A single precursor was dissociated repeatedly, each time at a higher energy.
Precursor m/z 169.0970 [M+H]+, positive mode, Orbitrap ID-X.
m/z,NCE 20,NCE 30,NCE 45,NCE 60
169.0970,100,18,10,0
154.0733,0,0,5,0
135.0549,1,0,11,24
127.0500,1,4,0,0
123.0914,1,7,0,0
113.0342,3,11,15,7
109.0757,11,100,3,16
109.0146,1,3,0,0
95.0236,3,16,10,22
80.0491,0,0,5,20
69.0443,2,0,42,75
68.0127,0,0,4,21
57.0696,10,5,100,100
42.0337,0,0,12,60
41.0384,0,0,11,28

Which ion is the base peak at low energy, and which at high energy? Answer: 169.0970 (C8H13N2O2+) and 57.0696 (C4H9+), respectively.
1. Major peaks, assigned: 135.0549 C7H7N2O+; 113.0342 C4H5N2O2+; 109.0757 C6H9N2+; 95.0236 C4H3N2O+; 69.0443 C3H5N2+; 57.0696 C4H9+; 41.0384 C3H5+
2. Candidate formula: C8H12N2O2
3. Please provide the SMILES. CC(C)(C)c1[nH]ncc1C(=O)O
